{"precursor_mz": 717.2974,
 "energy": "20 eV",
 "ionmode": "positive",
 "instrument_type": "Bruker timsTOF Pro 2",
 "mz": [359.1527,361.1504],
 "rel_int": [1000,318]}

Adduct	[2M+H]+
Formula	C20H23ClN2O2
Fragments	359.1527 C20H24ClN2O2+
